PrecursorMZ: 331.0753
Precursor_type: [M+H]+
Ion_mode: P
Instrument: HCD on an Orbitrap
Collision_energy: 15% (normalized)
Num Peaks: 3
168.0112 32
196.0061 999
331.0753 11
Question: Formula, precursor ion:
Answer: C16H15N2O4S+
Question: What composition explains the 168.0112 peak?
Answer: C7H6NO2S+
Question: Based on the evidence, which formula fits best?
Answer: C16H14N2O4S
Question: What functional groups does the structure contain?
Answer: carboxylic acid; amide; ketone; thioether; benzene ring; pyridine
Question: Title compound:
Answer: 2-{[2-(4-acetylanilino)-2-oxoethyl]sulfanyl}nicotinic acid
Question: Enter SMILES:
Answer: CC(=O)c1ccc(NC(=O)CSc2ncccc2C(=O)O)cc1
